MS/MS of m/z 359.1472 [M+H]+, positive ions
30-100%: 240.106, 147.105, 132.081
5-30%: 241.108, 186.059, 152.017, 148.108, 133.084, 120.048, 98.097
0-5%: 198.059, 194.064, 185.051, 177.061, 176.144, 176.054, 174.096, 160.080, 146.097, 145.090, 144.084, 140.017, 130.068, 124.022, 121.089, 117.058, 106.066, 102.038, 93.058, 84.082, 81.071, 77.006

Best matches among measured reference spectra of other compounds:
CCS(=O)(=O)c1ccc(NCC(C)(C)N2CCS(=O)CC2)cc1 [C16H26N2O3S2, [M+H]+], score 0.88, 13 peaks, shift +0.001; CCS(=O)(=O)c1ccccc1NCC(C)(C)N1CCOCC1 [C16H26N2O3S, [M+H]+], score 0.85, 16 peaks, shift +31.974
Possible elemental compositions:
C11H21F3N6O2S (+0.1 ppm), C14H31O4PS2 (-0.6 ppm), C19H17F3N4 (-1.7 ppm), C16H26N2O3S2 (+4.0 ppm), C16H29ClF2S2 (+8.9 ppm); 84 CHNOPSFCl formulas within 10 ppm
Which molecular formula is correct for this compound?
C16H26N2O3S2
Formula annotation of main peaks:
240.106 C12H18NO2S+; 152.017 C7H6NOS+; 147.105 C10H13N+; 120.048 C4H10NOS+; 98.097 C6H12N+
Rings/DBs:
5
Please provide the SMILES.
CC(C)(CNc1ccccc1S(=O)(=O)CC)N1CCS(=O)CC1
Instrument:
Bruker timsTOF Pro 2
CE:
40 eV
Collision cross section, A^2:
176.5
